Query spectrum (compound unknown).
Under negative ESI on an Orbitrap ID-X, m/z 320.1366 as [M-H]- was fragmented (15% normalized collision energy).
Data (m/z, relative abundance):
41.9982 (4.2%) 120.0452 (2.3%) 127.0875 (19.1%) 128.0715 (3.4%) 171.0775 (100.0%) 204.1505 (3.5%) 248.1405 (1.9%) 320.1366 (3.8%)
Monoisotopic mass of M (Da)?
321.1437
Ion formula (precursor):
C14H18N5O4-
Which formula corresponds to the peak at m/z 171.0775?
C7H11N2O3-
Hallmark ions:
41.9982 = cyanate
Formula:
C14H19N5O4
What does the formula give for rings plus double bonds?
8
Detected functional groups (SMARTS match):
carboxylic acid, primary amine, carbamate, benzene ring
Structure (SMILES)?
[N-]=[N+]=Nc1ccccc1COC(=O)NCCCCC(N)C(=O)O
